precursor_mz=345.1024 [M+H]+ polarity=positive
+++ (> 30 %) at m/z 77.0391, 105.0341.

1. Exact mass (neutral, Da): 344.0943
2. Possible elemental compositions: C16H16N4O3S (+2.4 ppm), C15H18ClFN2O4 (+3.5 ppm), C10H19Cl2FN6O2 (+6.0 ppm), C16H19ClF2N2S (+7.5 ppm); 94 CHNOPSFCl formulas within 10 ppm
3. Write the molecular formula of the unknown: C16H16N4O3S
4. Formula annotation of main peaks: 105.0341 C7H5O+; 77.0391 C6H5+
5. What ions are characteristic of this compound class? 105.0341 = benzoyl; 77.0391 = phenyl
6. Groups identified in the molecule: amide; benzene ring; pyrrolidine; thiazole
7. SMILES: c1(NC(=O)C2CCCN2C(=O)c2ccccc2)ncc(C(N)=O)s1
8. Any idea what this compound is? 2-(1-benzoylpyrrolidine-2-amido)-1,3-thiazole-5-carboxamide
9. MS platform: Bruker timsTOF Pro 2
10. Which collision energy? 60 eV
11. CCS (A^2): 182.5
